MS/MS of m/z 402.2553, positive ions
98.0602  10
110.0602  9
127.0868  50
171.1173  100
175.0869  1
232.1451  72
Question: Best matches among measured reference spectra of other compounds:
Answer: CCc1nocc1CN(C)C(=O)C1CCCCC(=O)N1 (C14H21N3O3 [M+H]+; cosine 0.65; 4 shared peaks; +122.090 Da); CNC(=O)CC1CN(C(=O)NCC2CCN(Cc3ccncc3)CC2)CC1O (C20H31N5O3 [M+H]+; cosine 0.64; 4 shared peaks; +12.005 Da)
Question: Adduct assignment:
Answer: [M+H]+
Question: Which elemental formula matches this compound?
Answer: C26H31N3O
Question: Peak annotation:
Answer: 232.1451 C13H18N3O+, 171.1173 C13H15+, 127.0868 C6H11N2O+, 110.0602 C6H8NO+, 98.0602 C5H8NO+
Question: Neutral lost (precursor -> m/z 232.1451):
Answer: C13H14
Question: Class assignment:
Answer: Azolidines / Imidazolidines
Question: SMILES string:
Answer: O=C1NCN(c2ccccc2)C12CCN(C1CCC3CCCc4cccc1c43)CC2
Question: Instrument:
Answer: Orbitrap ID-X
Question: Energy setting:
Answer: 30% (normalized)
